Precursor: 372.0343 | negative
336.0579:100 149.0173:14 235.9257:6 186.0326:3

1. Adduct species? [M+Cl]-
2. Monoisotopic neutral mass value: 337.0652
3. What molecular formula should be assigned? C15H16ClN3O2S
4. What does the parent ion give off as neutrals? ClH (hydrogen chloride) to 336.0579
5. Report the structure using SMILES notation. COc1cc(NC(=S)NCc2cccnc2)c(OC)cc1Cl
6. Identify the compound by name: 1-(4-chloro-2,5-dimethoxyphenyl)-3-(pyridin-3-ylmethyl)thiourea
7. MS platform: Orbitrap ID-X
8. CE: NCE 15%
